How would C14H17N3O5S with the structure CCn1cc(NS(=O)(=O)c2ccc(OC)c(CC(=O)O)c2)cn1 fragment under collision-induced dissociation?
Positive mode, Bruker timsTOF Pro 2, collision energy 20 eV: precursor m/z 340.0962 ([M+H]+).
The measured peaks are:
110.072 <452>
229.017 <27>
294.091 <917>
322.086 <59>
340.097 <999>
CCS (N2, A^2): 172.1
